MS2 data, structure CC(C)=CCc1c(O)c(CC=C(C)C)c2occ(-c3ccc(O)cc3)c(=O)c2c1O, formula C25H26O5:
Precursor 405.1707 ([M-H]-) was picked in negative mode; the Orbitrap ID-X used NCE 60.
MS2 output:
<peaks>
389.138 [0.10] C24H21O5-
361.106 [0.20]
349.106 [0.14] C21H17O5-
347.090 [0.22]
335.091 [0.08] C20H15O5-
307.060 [1.00]
306.052 [0.05]
303.101 [0.03] C20H15O3-
295.060 [0.19] C17H11O5-
293.045 [0.03] C17H9O5-
281.044 [0.06] C16H9O5-
279.065 [0.05] C17H11O4-
263.070 [0.18] C17H11O3-
251.070 [0.08] C16H11O3-
135.045 [0.06]
133.030 [0.13]
</peaks>
